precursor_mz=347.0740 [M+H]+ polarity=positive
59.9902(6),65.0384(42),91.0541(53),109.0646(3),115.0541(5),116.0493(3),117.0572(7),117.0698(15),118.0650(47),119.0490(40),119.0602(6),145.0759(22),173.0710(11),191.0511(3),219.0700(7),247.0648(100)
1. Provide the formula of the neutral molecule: C14H14N6OS2
2. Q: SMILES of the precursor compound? Cc1ccc(-c2nnc(SCC(=O)Nc3nccs3)n2N)cc1
3. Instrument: Orbitrap ID-X, MSn scans merged into one pseudo-MS2
4. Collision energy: stepped or merged NCE 15/20/30/40/60
